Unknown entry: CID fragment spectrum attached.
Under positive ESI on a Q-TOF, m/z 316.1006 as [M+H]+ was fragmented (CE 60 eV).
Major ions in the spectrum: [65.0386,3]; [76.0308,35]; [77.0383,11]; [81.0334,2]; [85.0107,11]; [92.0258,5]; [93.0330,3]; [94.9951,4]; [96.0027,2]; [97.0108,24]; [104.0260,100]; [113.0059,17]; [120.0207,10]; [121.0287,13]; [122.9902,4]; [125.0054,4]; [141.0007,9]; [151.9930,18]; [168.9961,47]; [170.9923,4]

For [M+H]+ the neutral molecule weighs 316.1006 - 1.0073 = 315.0933.
Accurate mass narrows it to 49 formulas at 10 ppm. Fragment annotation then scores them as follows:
C9H19ClFN5O2S +0.4 ppm, 90%
C8H19FN5O3PS +0.9 ppm, 94%
C17H17NO3S +1.3 ppm, 93%
C14H18FNO4S -2.3 ppm, 93%
Candidate C17H17NO3S preferred (+1.3 ppm, RDBE 10); candidates such as C8H19FN5O3PS achieve the same coverage only with more heteroatom kinds.
Sub-formulas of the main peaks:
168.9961 C7H5O3S+, loss of C10H13N
151.9930 C7H4O2S+, loss of C10H14NO
104.0260 C7H4O+, loss of C10H14NO2S
97.0108 C5H5S+, loss of C12H13NO3
76.0308 C6H4+, loss of C11H14NO3S
Best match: 1-[2-(ethanesulfonyl)benzoyl]-2,3-dihydro-1H-indole (C17H17NO3S), SMILES CCS(=O)(=O)c1ccccc1C(=O)N1CCc2ccccc21
